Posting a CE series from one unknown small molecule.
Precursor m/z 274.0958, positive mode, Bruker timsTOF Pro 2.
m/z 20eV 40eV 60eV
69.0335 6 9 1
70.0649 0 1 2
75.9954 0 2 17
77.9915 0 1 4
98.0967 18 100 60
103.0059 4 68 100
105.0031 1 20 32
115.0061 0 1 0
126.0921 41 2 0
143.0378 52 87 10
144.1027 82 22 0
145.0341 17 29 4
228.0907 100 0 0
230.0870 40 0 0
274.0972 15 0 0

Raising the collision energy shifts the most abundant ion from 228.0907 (C10H15ClN3O+) to 103.0059 (C3H4ClN2+).
1. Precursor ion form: [M+H]+
2. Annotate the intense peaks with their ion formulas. 228.0907 C10H15ClN3O+, 144.1027 C7H14NO2+, 143.0378 C6H8ClN2+, 126.0921 C7H12NO+, 103.0059 C3H4ClN2+, 98.0967 C6H12N+
3. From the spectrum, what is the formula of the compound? C11H16ClN3O3
4. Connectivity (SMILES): CCC(NC(=O)C(C)(C)n1cc(Cl)cn1)C(=O)O
5. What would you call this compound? 2-[2-(4-chloro-1H-pyrazol-1-yl)-2-methylpropanamido]butanoic acid
